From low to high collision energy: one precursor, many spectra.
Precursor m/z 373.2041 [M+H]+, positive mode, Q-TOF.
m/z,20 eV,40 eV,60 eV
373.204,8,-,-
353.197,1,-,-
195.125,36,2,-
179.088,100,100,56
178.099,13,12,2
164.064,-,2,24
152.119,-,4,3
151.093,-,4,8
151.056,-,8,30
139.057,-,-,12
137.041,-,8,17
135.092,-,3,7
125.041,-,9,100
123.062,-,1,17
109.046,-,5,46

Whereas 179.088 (C11H12FO+) is the most intense fragment under gentle conditions, 125.041 (C7H6FO+) prevails under harsh ones.
1. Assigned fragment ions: 179.088 C11H12FO+; 151.056 C9H8FO+; 139.057 C8H8FO+; 137.041 C8H6FO+; 125.041 C7H6FO+; 123.062 C8H8F+; 109.046 C7H6F+
2. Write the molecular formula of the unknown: C20H25FN4O2
3. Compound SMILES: C1(NC(=O)N2CCC(c3cn[nH]c3)CC2)CC(C)(C)Oc2cc(F)ccc21
